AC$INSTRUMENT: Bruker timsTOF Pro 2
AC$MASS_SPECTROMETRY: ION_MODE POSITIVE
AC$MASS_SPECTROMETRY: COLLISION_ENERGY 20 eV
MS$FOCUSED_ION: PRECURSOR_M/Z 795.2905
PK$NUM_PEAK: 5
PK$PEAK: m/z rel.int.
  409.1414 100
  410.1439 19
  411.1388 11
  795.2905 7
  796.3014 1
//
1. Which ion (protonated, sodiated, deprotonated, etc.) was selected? [2M+Na]+
2. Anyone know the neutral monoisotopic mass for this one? 386.1510
3. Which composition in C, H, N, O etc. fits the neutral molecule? C20H23ClN4O2
